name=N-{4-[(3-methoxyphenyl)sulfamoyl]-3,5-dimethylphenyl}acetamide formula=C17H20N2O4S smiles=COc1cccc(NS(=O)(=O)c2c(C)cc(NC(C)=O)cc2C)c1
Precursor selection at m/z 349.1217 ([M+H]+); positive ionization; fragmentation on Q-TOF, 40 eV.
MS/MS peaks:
Mass | abundance | ion
91.055 | 0.05 | C7H7+
93.058 | 0.05 | C6H7N+
93.070 | 0.14 | 
94.066 | 0.10 | C6H8N+
120.081 | 1.00 | C8H10N+
121.078 | 0.30 | 
122.097 | 0.09 | C8H12N+
123.069 | 0.38 | C7H9NO+
134.098 | 0.04 | C9H12N+
136.076 | 0.10 | 
162.092 | 0.45 | C10H12NO+
164.108 | 0.06 | C10H14NO+
